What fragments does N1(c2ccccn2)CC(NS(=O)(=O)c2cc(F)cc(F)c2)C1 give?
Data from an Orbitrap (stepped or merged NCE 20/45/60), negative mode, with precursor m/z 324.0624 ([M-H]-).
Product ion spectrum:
major (>30%): 127.036, 324.061. moderate (5-30%): 63.962, 107.030, 113.020, 154.047, 176.982, 218.008. minor (<5%): 64.970, 191.993.
